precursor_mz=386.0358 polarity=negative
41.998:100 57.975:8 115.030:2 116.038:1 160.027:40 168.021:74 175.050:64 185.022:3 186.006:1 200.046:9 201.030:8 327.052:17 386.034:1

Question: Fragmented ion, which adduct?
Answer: [M-H]-
Question: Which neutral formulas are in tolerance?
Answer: C16H7F6N3O2 (-3.0 ppm), C18H14ClN3O3S (-3.5 ppm), C9H17Cl2F2N3O7 (+4.9 ppm); 94 CHNOPSFCl formulas within 5 ppm
Question: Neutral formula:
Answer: C18H14ClN3O3S
Question: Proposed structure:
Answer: Cc1ccc(C(=O)NC(=S)Nc2ccc3c(c2)C(=O)N(C)C3=O)cc1Cl
Question: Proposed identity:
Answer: N-(3-chloro-4-methylbenzoyl)-N'-(2-methyl-1,3-dioxo-2,3-dihydro-1H-isoindol-5-yl)thiourea
Question: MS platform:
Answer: Orbitrap ID-X, MSn scans merged into one pseudo-MS2
Question: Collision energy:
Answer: merged NCE 15/20/40/60
